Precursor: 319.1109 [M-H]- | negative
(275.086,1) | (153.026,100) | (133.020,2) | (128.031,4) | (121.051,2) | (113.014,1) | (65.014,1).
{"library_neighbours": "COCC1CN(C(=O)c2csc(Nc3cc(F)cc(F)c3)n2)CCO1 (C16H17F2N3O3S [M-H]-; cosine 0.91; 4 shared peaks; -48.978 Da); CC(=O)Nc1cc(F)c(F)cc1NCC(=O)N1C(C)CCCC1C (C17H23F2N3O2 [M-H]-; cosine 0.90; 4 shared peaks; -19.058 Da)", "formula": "C14H14F2N6O", "smiles": "Cn1ncc2c(NCCO)nc(Nc3ccc(F)c(F)c3)nc21", "instrument": "Orbitrap ID-X", "collision_energy": "60% (normalized)"}
